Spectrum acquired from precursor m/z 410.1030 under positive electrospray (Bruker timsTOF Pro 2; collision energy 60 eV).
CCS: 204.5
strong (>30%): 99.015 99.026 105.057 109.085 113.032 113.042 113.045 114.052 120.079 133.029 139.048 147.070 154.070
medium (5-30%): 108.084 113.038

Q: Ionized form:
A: [M+Na]+
Q: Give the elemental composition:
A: C20H21NO5S
Q: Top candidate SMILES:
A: COc1cc2c(cc1OC)C(c1cccs1)N(C(=O)C1CC1C(=O)O)CC2
